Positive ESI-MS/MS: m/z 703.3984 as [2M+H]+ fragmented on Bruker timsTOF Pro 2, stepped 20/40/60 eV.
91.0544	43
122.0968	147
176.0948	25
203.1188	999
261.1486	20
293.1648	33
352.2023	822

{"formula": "C21H25N3O2", "precursor_ion": "C42H51N6O4+", "fragments": "352.2023 C21H26N3O2+, 203.1188 C12H15N2O+, 122.0968 C8H12N+", "groups": "amide; lactam; aniline nitrogen; benzene ring", "smiles": "CC(Nc1ccc(N2CCCC2=O)cc1)C(=O)N(C)Cc1ccccc1"}
